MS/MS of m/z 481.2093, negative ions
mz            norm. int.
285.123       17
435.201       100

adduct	[M+HCOO]-
candidate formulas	C24H28N4O4 (+0.1 ppm), C16H30ClFN8O3 (-0.6 ppm), C18H34Cl2N6O2 (-2.1 ppm), C19H36F4O2S2 (+4.2 ppm); 68 CHNOPSFCl formulas within 5 ppm
formula	C24H28N4O4
smiles	CC(=O)Nc1cccc(NC(=O)C2CCC(C(=O)Nc3cccc(NC(C)=O)c3)CC2)c1
instrument	Orbitrap ID-X
collision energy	NCE 15%
